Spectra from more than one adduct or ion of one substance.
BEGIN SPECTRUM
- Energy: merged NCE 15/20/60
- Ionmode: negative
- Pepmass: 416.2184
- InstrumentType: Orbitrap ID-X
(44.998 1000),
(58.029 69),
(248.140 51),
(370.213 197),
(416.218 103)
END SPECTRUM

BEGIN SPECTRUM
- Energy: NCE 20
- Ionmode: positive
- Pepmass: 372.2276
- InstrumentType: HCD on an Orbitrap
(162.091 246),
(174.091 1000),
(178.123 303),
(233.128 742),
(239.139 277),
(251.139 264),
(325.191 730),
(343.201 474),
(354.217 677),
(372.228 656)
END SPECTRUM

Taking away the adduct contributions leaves 371.2202 from 416.2184 as [M+HCOO]-; 371.2203 from 372.2276 as [M+H]+.
{"formula": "C21H29N3O3", "fragments": "from the [M+HCOO]- precursor, 370.213 C21H28N3O3-; 248.140 C13H18N3O2-; 58.029 C2H4NO-", "smiles": "CC(=O)NCC12CC(C(=O)NCCc3ccccc3)(C1)C1(CCNCC1)O2"}
